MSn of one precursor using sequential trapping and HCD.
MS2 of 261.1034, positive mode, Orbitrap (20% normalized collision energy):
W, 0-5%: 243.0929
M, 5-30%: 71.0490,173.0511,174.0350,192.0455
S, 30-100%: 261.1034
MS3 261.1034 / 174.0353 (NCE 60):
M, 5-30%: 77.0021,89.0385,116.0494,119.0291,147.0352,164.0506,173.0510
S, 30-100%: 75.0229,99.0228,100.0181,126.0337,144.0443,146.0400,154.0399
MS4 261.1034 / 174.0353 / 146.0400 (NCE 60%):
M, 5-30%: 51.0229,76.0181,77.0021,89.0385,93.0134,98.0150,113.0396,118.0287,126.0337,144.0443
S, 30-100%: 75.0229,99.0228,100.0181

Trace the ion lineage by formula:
C14H14FN2O2+, minus C4H9NO gives C10H5FNO+, minus CO gives C9H5FN+
Question: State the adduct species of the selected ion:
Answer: [M+H]+
Question: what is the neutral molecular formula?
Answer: C14H13FN2O2
Question: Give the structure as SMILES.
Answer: O=C(NC1CCOC1)c1cc(F)cc2cccnc12
